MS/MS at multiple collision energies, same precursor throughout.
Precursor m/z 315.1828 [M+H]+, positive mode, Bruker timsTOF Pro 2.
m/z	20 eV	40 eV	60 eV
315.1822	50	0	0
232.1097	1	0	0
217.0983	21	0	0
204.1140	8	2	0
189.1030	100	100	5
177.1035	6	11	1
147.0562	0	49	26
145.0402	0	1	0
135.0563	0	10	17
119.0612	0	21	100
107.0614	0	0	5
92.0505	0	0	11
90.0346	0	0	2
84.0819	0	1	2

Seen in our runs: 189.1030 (C11H13N2O+) tops the low-energy scan, 119.0612 (C7H7N2+) tops the high-energy scan.
FORMULA: C17H22N4O2
SMILES: CC(C)(C)c1noc(Cn2c(=O)n(CCC)c3ccccc32)n1
